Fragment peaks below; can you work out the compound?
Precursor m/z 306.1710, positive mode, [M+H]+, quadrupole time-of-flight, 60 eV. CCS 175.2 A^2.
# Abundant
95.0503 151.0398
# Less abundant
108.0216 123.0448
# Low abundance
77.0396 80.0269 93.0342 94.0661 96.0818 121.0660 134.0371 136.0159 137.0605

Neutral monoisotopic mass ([M+H]+): 306.1710 - 1.0073 = 305.1637 Da
Candidates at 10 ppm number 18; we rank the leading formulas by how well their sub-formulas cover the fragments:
C17H23NO4 +3.3 ppm, 100%
C10H23N7O2S +1.1 ppm, 98%
C12H24ClN5O2 +6.1 ppm, 91%
C15H25F2NOS +4.0 ppm, 82%
C8H22F3N7S +9.1 ppm, 60%
C17H23NO4 accounts for the largest share of fragment intensity and is selected (+3.3 ppm, RDBE 7).
Key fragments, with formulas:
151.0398 C8H7O3+, loss of C9H17NO
137.0605 C8H9O2+, loss of C9H15NO2
123.0448 C7H7O2+, loss of C10H17NO2
108.0216 C6H4O2+, loss of C11H20NO2
95.0503 C6H7O+, loss of C11H17NO3
80.0269 C5H4O+, loss of C12H20NO3
Matched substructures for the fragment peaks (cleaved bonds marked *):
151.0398 *Oc1cc(OC)ccc1C(*)=O
137.0605 *COc1cc(OC)ccc1*
123.0448 *Oc1cc(OC)ccc1*
95.0503 *CC(O)C1(C*)CC1
The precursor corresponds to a C17H23NO4 species with structure CCCOc1cc(OC)ccc1C(=O)N1CC(O)C2(CC2)C1.
